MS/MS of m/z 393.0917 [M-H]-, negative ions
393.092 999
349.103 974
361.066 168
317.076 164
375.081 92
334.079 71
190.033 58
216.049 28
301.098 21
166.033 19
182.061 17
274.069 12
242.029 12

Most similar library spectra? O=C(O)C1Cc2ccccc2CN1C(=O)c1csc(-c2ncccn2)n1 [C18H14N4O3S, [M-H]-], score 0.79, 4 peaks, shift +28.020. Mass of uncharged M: 394.0987. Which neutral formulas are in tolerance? C21H18N2O4S (+0.6 ppm), C9H19ClF3N8O2P (-4.9 ppm), C15H20F2N2O6S (-5.2 ppm), C17H28ClO2PS2 (+8.3 ppm); 188 CHNOPSFCl formulas within 10 ppm. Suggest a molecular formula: C21H18N2O4S. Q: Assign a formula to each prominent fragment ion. 375.081 C21H15N2O3S-; 361.066 C20H13N2O3S-; 349.103 C20H17N2O2S-; 334.079 C19H14N2O2S-; 317.076 C19H13N2OS-. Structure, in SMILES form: COc1ccccc1-c1nc(C(=O)N2Cc3ccccc3CC2C(=O)O)cs1. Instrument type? Bruker timsTOF Pro 2. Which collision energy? 20 eV. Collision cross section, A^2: 202.1.
